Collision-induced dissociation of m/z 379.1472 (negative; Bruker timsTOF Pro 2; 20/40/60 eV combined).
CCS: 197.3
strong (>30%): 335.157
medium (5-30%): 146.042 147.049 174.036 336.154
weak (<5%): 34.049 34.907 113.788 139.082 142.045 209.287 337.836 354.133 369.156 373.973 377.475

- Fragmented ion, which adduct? [M-H]-
- Molecule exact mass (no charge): 380.1536
- Elemental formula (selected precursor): C22H20FN2O3-
- Fragment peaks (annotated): 335.157 C21H20FN2O-, 174.036 C10H5FNO-, 147.049 C9H6FN-
- Propose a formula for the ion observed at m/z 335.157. C21H20FN2O-
- Mass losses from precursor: CO2 (carbon dioxide) to 335.157
- What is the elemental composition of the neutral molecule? C22H21FN2O3
- From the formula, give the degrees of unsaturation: 13
- Which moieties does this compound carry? carboxylic acid; amide; benzene ring; indole; piperidine; aryl fluoride
- Deduced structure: O=C(Cc1c[nH]c2ccc(F)cc12)N1CCC(C(=O)O)(c2ccccc2)CC1
- Identify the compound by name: 1-[2-(5-fluoro-1H-indol-3-yl)acetyl]-4-phenylpiperidine-4-carboxylic acid
